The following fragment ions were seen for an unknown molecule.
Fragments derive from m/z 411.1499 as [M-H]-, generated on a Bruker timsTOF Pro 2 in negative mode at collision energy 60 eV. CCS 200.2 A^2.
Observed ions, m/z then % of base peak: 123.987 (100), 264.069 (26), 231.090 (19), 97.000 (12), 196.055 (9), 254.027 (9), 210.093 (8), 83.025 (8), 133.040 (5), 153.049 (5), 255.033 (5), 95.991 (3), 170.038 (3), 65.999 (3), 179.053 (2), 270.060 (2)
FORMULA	C21H24N4O3S
SMILES	CC(C)c1ccc(C(=O)Nc2sccc2C(=O)N2CCN3C(=O)NCC3C2)cc1
